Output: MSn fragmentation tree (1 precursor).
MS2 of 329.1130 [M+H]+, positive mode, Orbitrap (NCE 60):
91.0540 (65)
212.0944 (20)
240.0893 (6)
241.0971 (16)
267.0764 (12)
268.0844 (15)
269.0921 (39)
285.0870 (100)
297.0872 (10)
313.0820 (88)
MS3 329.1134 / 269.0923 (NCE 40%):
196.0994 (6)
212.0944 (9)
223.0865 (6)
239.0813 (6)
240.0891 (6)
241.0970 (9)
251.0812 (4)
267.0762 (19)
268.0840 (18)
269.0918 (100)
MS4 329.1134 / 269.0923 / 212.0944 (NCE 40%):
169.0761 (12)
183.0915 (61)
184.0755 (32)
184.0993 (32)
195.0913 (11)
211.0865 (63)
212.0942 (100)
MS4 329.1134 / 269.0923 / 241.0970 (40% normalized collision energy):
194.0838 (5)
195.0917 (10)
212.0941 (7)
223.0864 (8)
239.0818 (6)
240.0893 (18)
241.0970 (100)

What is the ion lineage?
C17H17N2O5+, minus C2H4O2 gives C15H13N2O3+, minus CO gives C14H13N2O2+
Deduce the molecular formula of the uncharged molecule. C17H16N2O5
Compound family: Diazanaphthalenes / Naphthyridines
Please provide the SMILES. COc1cc2nc(O)c3c(C)nc(C)c(C(=O)O)c3c2cc1OC
